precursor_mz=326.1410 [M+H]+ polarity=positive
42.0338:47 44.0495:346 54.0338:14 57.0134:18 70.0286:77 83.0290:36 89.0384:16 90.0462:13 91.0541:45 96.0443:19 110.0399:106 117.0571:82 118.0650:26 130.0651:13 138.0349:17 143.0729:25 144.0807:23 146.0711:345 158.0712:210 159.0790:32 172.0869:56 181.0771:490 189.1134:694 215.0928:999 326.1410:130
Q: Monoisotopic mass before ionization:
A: 325.1339
Q: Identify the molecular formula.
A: C17H16FN5O
Q: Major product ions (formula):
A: 215.0928 C11H11N4O+; 189.1134 C10H13N4+; 181.0771 C9H10FN2O+
Q: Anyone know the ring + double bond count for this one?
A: 12
Q: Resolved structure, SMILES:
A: O=C(NCCn1ccc(-c2ccccn2)n1)Nc1ccc(F)cc1
Q: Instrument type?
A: Orbitrap ID-X, MSn scans merged into one pseudo-MS2
Q: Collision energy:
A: NCE 20/30/40/60 merged
